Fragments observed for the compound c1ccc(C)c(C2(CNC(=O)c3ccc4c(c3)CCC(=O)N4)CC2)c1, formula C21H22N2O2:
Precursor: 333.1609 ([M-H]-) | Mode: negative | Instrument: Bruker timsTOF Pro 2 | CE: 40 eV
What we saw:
144.0454   25; 145.0536   100; 146.0612   83; 159.0689   13; 173.0482   17; 189.0668   19; 201.0674   60; 333.1615   98
CCS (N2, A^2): 193.9
